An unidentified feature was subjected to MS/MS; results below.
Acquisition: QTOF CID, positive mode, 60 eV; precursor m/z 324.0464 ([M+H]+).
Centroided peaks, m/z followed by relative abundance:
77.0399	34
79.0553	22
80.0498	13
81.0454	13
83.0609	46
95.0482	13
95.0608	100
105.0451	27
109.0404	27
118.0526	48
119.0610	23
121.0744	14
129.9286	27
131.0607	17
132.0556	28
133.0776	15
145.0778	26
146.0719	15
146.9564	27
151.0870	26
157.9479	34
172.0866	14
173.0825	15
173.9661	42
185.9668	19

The [M+H]+ assignment implies a neutral mass of 324.0464 - 1.0073 = 323.0391 Da.
Allowing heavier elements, C12H14BrN5O fits at +2.9 ppm (RDBE 8).
Going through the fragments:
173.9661 C4H5BrN3+, loss of C8H10N2O
157.9479 C4H3BrN2+, loss of C8H12N3O
151.0870 C8H11N2O+, loss of C4H4BrN3
132.0556 C7H6N3+, loss of C5H9BrN2O
118.0526 C7H6N2+, loss of C5H9BrN3O
109.0404 C5H5N2O+, loss of C7H10BrN3
105.0451 C6H5N2+, loss of C6H10BrN3O
95.0608 C5H7N2+, loss of C7H8BrN3O
83.0609 C4H7N2+, loss of C8H8BrN3O
Likely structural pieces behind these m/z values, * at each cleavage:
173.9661 *Nc1ncncc1Br
157.9479 *c1ncncc1Br
151.0870 *C1CCOC1c1ccnn1C
109.0404 *OC(*)c1ccnn1C
So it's Cn1nccc1C1OCCC1Nc1ncncc1Br, which fits C12H14BrN5O.
Caveat: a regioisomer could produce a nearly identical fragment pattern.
